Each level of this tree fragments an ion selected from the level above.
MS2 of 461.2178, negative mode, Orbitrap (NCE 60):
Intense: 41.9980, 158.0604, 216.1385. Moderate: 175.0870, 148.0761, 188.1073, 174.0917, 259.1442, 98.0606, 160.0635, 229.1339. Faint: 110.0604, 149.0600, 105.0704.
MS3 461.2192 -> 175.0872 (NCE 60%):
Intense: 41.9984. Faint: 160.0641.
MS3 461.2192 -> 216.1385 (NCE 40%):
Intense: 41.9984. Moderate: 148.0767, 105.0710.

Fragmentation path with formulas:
C26H29N4O4- -(C16H18N2O3)-> C10H11N2O-
C26H29N4O4- -(C12H11N3O3)-> C14H18NO-
What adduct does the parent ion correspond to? [M-H]-
Molecular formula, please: C26H30N4O4
Elucidated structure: Cc1cc(C)cc(C(=O)N2CCCC(C(=O)NCc3cccc(C4(C)NC(=O)NC4=O)c3)C2)c1
